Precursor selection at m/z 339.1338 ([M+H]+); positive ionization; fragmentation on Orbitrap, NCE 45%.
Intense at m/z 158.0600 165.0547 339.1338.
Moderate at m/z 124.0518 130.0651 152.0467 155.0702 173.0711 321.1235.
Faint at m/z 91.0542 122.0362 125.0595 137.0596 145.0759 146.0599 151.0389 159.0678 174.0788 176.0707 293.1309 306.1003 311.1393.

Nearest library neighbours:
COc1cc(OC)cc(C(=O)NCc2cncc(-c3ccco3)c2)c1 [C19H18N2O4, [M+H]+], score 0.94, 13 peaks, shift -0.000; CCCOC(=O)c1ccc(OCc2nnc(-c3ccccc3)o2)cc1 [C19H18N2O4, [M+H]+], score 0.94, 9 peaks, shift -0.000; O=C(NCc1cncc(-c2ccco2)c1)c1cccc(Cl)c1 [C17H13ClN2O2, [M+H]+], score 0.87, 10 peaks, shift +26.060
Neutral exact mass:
338.1267
Give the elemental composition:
C19H18N2O4
Annotate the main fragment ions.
321.1235 C19H17N2O3+; 173.0711 C10H9N2O+; 165.0547 C9H9O3+; 158.0600 C10H8NO+; 152.0467 C8H8O3+; 137.0596 C8H9O2+; 130.0651 C9H8N+; 124.0518 C7H8O2+
What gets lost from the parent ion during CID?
H2O (water) to 321.1235
What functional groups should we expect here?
amide; methoxy; benzene ring; pyridine; furan
2D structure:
COc1cc(OC)cc(C(=O)NCc2ccc(-c3ccoc3)nc2)c1
